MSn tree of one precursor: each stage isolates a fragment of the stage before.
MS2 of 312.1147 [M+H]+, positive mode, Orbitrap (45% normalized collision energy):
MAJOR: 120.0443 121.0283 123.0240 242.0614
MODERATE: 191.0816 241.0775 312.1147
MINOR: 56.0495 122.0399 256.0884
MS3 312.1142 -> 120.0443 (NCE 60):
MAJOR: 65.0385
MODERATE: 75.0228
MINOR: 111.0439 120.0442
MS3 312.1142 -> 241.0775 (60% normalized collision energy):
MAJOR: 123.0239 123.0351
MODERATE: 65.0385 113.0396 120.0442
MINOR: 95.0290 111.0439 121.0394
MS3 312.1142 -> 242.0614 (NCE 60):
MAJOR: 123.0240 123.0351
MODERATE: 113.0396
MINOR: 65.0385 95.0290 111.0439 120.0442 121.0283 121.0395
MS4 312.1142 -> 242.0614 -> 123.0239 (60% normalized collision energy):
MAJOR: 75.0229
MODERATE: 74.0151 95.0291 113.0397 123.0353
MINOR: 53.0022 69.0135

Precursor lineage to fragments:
C17H15FN3O2+ -(C10H9FN2O)-> C7H6NO+
1. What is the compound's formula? C17H14FN3O2
2. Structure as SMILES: CCc1nnc(-c2ccc(NC(=O)c3ccc(F)cc3)cc2)o1
